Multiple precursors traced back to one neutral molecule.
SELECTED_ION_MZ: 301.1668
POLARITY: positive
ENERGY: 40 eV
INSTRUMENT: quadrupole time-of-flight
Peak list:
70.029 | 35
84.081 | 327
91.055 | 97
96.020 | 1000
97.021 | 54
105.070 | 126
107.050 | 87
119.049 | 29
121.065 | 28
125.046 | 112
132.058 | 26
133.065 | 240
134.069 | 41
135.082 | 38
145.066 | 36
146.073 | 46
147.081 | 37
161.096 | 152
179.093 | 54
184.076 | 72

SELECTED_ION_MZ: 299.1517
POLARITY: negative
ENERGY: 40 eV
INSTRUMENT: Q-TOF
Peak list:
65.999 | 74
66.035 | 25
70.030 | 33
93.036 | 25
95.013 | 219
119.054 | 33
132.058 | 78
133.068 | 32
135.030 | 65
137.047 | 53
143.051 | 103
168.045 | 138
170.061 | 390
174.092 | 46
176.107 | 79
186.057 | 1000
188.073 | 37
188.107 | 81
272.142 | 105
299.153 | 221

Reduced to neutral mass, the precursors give 300.1595 from 301.1668 as [M+H]+, 300.1590 from 299.1517 as [M-H]-.
Q: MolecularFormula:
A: C16H20N4O2
Q: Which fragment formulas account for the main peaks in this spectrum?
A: from the [M-H]- precursor, 272.142 C15H18N3O2-; 174.092 C11H12NO-; 137.047 C5H5N4O-; 133.068 C9H9O-; 70.030 C3H4NO-
Q: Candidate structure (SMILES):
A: C1CC(c2ccccc2OCC)CCN1C(=O)c1c[nH]nn1
